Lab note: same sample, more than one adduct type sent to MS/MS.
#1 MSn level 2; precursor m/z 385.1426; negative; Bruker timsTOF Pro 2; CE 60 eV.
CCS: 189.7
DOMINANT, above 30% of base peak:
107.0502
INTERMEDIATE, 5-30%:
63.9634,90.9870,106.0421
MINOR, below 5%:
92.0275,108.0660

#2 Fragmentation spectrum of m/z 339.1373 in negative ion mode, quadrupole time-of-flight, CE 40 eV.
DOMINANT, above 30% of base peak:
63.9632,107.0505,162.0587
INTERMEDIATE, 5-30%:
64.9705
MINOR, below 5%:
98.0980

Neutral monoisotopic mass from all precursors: 340.1444 from 385.1426 as [M+HCOO]-; 340.1446 from 339.1373 as [M-H]-.
1. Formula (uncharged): C16H24N2O4S
2. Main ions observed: from the [M-H]- precursor, 162.0587 C6H12NO2S-, 107.0505 C7H7O-, 63.9632 O2S-
3. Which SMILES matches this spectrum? Cc1cccc(OCCNC(=O)N2CCC(C)S(=O)(=O)CC2)c1
4. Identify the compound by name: 7-methyl-N-[2-(3-methylphenoxy)ethyl]-1,1-dioxo-1lambda6,4-thiazepane-4-carboxamide
